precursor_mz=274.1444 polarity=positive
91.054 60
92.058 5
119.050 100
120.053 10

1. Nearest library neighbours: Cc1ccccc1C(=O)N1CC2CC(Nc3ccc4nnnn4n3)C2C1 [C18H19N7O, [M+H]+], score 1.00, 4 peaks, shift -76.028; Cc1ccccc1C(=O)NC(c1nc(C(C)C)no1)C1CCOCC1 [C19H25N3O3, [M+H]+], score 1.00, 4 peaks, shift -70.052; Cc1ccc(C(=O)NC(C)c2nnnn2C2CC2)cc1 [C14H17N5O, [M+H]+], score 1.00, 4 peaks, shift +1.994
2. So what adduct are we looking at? [M+H]+
3. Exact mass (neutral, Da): 273.1365
4. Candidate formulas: C11H22F3NOS (-1.1 ppm), C7H21FN5O3P (+1.9 ppm), C16H19NO3 (+2.3 ppm), C10H21F2NO5 (-6.1 ppm); 13 CHNOPSFCl formulas within 10 ppm
5. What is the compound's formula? C16H19NO3
6. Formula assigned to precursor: C16H20NO3+
7. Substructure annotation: carboxylic acid; amide; benzene ring; piperidine
8. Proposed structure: Cc1ccccc1C(=O)N1CCC2(CC1)CC2C(=O)O
9. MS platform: Bruker timsTOF Pro 2
10. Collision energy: 40 eV
11. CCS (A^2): 163.5
